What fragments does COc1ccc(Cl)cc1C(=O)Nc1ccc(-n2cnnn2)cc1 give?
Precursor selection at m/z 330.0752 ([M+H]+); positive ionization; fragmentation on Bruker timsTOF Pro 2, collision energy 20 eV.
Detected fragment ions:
>30%: 169.0062 [C8H6ClO2+],330.0748 [C15H13ClN5O2+]. 5-30%: 133.0612,315.0524 [C14H10ClN5O2+].
